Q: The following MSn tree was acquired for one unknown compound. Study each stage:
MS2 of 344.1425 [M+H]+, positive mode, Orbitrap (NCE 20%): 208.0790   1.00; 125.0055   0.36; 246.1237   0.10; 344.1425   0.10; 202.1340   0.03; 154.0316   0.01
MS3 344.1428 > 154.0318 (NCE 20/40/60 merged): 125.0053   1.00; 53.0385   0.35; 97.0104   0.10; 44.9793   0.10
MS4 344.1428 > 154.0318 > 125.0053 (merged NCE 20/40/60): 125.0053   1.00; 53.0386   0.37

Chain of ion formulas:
C18H22N3O2S+ -(C11H14N2O)-> C7H8NOS+ -(CH3N)-> C6H5OS+
{"formula": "C18H21N3O2S", "name": "3-cyclopropyl-6-{[1-(4-methylthiophene-2-carbonyl)pyrrolidin-3-yl]methoxy}pyridazine", "smiles": "Cc1csc(C(=O)N2CCC(COc3ccc(C4CC4)nn3)C2)c1"}
